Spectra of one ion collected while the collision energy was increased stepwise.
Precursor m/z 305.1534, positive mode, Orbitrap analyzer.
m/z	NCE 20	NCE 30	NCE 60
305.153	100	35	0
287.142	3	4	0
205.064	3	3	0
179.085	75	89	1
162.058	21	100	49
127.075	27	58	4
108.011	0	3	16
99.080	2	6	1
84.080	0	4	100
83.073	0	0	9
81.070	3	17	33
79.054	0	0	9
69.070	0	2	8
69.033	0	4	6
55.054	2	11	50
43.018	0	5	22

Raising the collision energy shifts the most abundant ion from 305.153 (C13H25N2O4S+) to 84.080 (C5H10N+).
Note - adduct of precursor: [M+H]+
What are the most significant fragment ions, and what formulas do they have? 179.085 C6H15N2O2S+; 162.058 C6H12NO2S+; 127.075 C7H11O2+; 108.011 C2H6NO2S+; 84.080 C5H10N+; 81.070 C6H9+; 55.054 C4H7+; 43.018 C2H3O+
Molecular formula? C13H24N2O4S
Suggested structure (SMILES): CC1CC(C(=O)NC2CCCN(S(C)(=O)=O)C2)CCO1
